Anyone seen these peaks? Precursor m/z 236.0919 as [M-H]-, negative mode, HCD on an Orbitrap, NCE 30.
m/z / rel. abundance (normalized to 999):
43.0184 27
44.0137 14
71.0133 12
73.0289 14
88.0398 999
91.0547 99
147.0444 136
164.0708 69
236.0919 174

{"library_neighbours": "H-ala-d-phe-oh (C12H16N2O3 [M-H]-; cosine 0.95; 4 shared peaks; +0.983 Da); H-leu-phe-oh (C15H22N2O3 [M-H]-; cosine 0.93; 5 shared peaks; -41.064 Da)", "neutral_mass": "237.1001", "candidate_formulas": "C7H16ClN5O2 (-0.3 ppm), C13H16FNS (+1.8 ppm), C10H17F2NOS (-3.0 ppm), C12H15NO4 (-3.9 ppm); 5 CHNOPSFCl formulas within 5 ppm", "formula": "C12H15NO4", "class": "Organic acids and derivatives / Carboxylic acids and derivatives", "np_class": "Amino acids and Peptides > Small peptides", "groups": "carboxylic acid; amide; alcohol; benzene ring", "smiles": "CC(O)C(=O)NC(Cc1ccccc1)C(=O)O", "name": "N-lactoyl-phenylalanine", "reported_from": "Mus musculus, Homo sapiens, Equus ferus and others"}
